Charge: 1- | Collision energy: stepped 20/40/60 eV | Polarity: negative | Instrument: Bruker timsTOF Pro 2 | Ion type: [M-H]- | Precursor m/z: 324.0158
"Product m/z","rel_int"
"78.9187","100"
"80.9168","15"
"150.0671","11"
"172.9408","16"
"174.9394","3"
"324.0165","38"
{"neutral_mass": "325.0226", "formula": "C13H13BrFN3O", "groups": "amide, benzene ring, pyrazole, aryl fluoride, aryl bromide", "name": "3-bromo-N-[(1-ethyl-1H-pyrazol-4-yl)methyl]-5-fluorobenzamide", "smiles": "CCn1cc(CNC(=O)c2cc(F)cc(Br)c2)cn1"}
